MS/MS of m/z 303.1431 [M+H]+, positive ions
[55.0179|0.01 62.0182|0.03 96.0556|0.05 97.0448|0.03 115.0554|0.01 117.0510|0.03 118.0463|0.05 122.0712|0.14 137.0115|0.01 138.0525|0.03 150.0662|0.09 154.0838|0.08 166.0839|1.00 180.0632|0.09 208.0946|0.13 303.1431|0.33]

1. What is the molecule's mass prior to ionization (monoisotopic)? 302.1354
2. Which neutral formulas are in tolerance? C13H17F3N4O (+1.3 ppm), C14H22O7 (-2.4 ppm), C9H19N8O2P (-3.4 ppm), C11H22N6S2 (+3.6 ppm); 17 CHNOPSFCl formulas within 5 ppm
3. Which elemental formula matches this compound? C13H17F3N4O
4. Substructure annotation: amide, piperidine, trifluoromethyl
5. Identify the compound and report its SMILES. O=C(C1CCc2nncn2C1)N1CCC(C(F)(F)F)CC1
6. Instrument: Orbitrap ID-X
7. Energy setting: 45% (normalized)
